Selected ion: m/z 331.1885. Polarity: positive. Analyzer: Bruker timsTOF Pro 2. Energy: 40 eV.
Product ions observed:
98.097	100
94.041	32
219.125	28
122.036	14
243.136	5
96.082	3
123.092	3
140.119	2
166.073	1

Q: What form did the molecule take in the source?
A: [M+H]+
Q: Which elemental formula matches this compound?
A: C16H22N6O2
Q: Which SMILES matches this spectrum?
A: CC(C)c1nc(C2CCCCCN2C(=O)c2nccnc2N)no1
